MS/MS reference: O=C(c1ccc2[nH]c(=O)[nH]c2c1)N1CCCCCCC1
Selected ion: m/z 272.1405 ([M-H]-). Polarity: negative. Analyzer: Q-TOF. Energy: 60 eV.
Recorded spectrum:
above 30% of base peak: m/z 132.033
5-30%: m/z 158.035	202.062
below 5%: m/z 145.042	146.049	186.031	188.046
